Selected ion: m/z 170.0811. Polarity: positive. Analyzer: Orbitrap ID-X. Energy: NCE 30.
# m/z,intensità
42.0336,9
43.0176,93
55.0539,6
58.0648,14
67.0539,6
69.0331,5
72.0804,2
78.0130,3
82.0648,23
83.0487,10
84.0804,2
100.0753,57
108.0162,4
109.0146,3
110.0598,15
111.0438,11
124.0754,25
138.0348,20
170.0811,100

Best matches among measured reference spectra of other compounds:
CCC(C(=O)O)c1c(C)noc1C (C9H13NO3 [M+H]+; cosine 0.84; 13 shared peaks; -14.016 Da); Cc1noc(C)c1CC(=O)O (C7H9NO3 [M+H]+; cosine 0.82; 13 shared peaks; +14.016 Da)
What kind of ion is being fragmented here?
[M+H]+
Formulas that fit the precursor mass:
C8H11NO3 (-0.4 ppm), C6H13F2NS (+0.9 ppm)
MolecularFormula:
C8H11NO3
Structure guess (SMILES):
Cc1noc(C)c1C(C)C(=O)O
